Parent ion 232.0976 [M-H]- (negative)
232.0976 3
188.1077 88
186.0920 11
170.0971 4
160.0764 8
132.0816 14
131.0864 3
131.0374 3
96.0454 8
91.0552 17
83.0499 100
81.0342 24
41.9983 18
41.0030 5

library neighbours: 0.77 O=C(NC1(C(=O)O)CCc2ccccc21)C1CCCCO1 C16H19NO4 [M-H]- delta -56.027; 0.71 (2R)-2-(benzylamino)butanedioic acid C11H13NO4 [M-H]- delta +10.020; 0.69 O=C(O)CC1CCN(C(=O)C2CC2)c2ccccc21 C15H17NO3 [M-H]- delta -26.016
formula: C13H15NO3
fragments: 188.1077 C12H14NO-; 91.0552 C7H7-; 83.0499 C5H7O-; 81.0342 C5H5O-; 41.9983 CNO-
smiles: O=C(O)C(c1ccccc1)N1CCCCC1=O
name: 2-(2-oxopiperidin-1-yl)-2-phenylacetic acid
instrument: Orbitrap ID-X, MSn scans merged into one pseudo-MS2
collision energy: NCE 15/20/40/60 merged
